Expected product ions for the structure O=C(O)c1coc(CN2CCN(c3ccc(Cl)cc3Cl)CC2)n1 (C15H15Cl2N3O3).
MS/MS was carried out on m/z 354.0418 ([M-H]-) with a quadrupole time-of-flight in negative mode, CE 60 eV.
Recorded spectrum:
# Ion m/z, Abund, ion
78.959, 7, 
81.023, 23, 
82.031, 39, C4H4NO-
94.030, 29, C5H4NO-
95.039, 8, 
96.032, 8, 
97.042, 25, C4H5N2O-
108.060, 5, 
109.042, 7, 
123.055, 9, C6H7N2O-
123.995, 46, C6H3ClN-
150.010, 27, C8H5ClN-
159.972, 100, C6H4Cl2N-
165.024, 9, 
177.021, 9, C9H6ClN2-
Collision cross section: 180.8
